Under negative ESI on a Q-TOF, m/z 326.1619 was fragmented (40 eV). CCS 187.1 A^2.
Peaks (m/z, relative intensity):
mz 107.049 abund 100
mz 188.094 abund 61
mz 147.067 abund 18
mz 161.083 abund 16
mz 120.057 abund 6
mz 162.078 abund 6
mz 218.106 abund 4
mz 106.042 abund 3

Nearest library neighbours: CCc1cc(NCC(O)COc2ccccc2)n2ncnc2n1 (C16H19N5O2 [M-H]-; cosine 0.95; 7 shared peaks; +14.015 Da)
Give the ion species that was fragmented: [M-H]-
Formulas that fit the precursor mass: C13H26FNO7 (-0.5 ppm), C17H21N5O2 (-1.1 ppm), C11H27Cl2N7 (-4.0 ppm); 27 CHNOPSFCl formulas within 10 ppm
Deduce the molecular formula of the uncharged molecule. C17H21N5O2
Assign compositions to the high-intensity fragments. 188.094 C9H10N5-; 162.078 C7H8N5-; 161.083 C8H9N4-; 147.067 C7H7N4-; 107.049 C7H7O-
Inferred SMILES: c1(OCC(O)CNc2cc(CC)nc3ncnn23)cccc(C)c1
